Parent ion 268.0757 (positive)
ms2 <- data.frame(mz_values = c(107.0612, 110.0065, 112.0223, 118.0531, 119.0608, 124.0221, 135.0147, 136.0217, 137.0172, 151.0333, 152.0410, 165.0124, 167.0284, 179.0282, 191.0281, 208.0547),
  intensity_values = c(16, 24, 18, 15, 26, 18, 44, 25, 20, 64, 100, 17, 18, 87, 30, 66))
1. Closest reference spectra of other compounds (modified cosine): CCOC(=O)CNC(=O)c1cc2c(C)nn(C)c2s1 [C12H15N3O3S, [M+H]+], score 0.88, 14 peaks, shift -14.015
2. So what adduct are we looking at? [M+H]+
3. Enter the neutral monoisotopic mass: 267.0678
4. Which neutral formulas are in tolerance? C11H13N3O3S (+2.5 ppm), C10H15ClFNO4 (+4.0 ppm), C10H16Cl2FN3 (-7.9 ppm); 28 CHNOPSFCl formulas within 10 ppm
5. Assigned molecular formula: C11H13N3O3S
6. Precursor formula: C11H14N3O3S+
7. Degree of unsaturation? 7
8. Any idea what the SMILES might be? COC(=O)CNC(=O)c1cc2c(C)nn(C)c2s1
9. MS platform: Bruker timsTOF Pro 2
10. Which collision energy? 40 eV
11. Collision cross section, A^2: 162.6
